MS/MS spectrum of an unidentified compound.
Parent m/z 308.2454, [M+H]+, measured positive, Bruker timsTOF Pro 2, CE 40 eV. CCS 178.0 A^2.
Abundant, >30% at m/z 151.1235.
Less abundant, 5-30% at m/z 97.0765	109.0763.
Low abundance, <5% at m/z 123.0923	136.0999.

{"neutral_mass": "307.2372", "precursor_ion": "C16H30N5O+", "formula": "C16H29N5O", "rdbe": "5", "smiles": "CN(C)C(=O)N1CCN(Cc2cn(C)nc2C(C)(C)C)CC1"}
